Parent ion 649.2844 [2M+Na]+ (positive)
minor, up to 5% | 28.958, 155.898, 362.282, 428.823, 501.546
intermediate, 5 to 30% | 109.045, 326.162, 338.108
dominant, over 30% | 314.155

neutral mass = 313.1478
formula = C19H20FNO2
fragments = 109.045 C7H6F+
diagnostic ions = 109.045 = fluorobenzyl
name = N-[1-(4-fluorophenyl)-3-hydroxypropan-2-yl]-1-phenylcyclopropane-1-carboxamide
smiles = c1cc(F)ccc1CC(CO)NC(=O)C1(c2ccccc2)CC1
instrument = Bruker timsTOF Pro 2
collision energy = 40 eV
ccs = 246.2
